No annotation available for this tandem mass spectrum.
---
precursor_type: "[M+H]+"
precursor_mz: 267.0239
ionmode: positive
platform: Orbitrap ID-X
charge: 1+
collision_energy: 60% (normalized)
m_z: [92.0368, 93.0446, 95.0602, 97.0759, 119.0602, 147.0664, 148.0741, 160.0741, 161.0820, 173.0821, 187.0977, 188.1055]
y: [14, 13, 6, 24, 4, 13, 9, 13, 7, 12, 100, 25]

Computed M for [M+H]+: 267.0239 - 1.0073 = 266.0166
Allowing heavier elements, C10H11BrN4 fits at -0.3 ppm (RDBE 7).
Top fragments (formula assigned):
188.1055 C10H12N4+, loss of a bromine radical (Br)
187.0977 C10H11N4+, loss of hydrogen bromide (BrH)
173.0821 C9H9N4+, loss of CH3Br
161.0820 C8H9N4+, loss of C2H3Br
160.0741 C8H8N4+, loss of C2H4Br
148.0741 C7H8N4+, loss of C3H4Br
147.0664 C7H7N4+, loss of C3H5Br
93.0446 C5H5N2+, loss of C5H7BrN2
92.0368 C5H4N2+, loss of C5H8BrN2
It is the C10H11BrN4 compound drawn as c1c(Br)c[nH]c1-c1nnc2n1CCCC2.
